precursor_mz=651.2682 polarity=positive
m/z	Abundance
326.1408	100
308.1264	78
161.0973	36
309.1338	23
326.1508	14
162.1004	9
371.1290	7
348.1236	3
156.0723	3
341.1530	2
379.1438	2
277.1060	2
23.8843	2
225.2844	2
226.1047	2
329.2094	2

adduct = [2M+H]+
formula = C19H19NO4
fragments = 326.1408 C19H20NO4+, 308.1264 C19H18NO3+, 161.0973 C11H13O+
smiles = Cc1cccc(C2CC2C(=O)Nc2ccc(C(=O)O)c(OC)c2)c1
instrument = Bruker timsTOF Pro 2
collision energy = 40 eV
ccs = 248.4
